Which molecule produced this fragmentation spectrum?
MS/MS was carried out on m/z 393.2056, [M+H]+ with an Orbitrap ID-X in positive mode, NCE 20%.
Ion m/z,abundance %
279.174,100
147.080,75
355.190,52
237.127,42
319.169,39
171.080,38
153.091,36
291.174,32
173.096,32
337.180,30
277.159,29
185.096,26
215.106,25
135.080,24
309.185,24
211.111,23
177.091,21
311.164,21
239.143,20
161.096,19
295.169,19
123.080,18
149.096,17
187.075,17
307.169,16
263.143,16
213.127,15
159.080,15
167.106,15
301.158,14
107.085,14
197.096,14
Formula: C22H29FO5. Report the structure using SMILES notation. CC1CC2C3CCC4=CC(=O)C=CC4(C)C3(F)C(O)CC2(C)C1(O)C(=O)CO.
